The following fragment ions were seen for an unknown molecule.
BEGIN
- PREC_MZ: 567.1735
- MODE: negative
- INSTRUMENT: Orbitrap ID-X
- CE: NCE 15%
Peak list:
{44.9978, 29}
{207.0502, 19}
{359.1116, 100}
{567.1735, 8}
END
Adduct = [M+HCOO]-
Formula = C25H30O12
Smiles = c1(OC)cc(C)c(C(=O)Oc2cc(C)c(C(=O)OC)c(OC3OC(CO)C(O)C(O)C3O)c2)c(OC)c1
